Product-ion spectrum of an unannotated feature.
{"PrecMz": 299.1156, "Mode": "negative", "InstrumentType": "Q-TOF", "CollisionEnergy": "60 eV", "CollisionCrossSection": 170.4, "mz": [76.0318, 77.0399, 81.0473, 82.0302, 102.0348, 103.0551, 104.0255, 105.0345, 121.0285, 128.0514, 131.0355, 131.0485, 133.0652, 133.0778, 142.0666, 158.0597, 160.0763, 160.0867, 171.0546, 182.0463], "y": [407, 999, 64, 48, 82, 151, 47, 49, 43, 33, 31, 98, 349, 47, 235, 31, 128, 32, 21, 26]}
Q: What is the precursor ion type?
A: [M-H]-
Q: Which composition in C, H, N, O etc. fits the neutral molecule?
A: C15H16N4O3
Q: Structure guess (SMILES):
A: Cn1cc(CN(C(=O)c2ccc(C(=O)O)cc2)C2CC2)nn1
